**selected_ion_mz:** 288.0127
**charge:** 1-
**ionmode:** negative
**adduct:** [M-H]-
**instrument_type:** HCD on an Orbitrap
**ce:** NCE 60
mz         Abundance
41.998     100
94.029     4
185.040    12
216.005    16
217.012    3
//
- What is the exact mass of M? 289.0209
- Which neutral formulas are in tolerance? C10H7N7S2 (-1.6 ppm), C12H10F3NS2 (-2.4 ppm), C14H8FNO3S (-3.2 ppm), C8H16ClNO4S2 (-3.3 ppm); 26 CHNOPSFCl formulas within 5 ppm
- Neutral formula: C14H8FNO3S
- Label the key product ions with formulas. 216.005 C12H5FOS-, 185.040 C12H6FO-, 41.998 CNO-
- Deduced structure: O=C1NC(=O)C(=Cc2ccc(-c3ccc(F)cc3)o2)S1
